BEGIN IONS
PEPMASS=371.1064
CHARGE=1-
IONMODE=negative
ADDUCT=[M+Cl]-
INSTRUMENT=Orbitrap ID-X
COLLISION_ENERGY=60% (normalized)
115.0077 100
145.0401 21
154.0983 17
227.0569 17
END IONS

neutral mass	336.1368
candidate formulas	C14H26ClN2O3P (+0.1 ppm), C12H14F2N10 (-0.3 ppm), C14H20N6O2S (+0.5 ppm), C10H23ClF2N4O4 (-1.8 ppm); 32 CHNOPSFCl formulas within 5 ppm
formula	C14H20N6O2S
smiles	C(=O)(NCCN1CCOCC1)c1c(-n2cnnn2)sc(C)c1C
